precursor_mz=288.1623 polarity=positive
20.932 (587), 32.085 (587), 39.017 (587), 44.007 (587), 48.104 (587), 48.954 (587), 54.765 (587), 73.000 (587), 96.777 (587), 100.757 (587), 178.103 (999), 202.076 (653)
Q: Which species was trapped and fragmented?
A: [M+H]+
Q: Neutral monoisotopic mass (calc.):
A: 287.1546
Q: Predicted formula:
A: C15H18FN5
Q: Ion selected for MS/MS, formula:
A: C15H19FN5+
Q: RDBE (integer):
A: 9
Q: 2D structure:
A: C=CCN(Cc1ccccc1F)Cc1nnnn1C1CC1
Q: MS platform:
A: Bruker timsTOF Pro 2
Q: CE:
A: 20 eV
Q: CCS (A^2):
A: 236.0
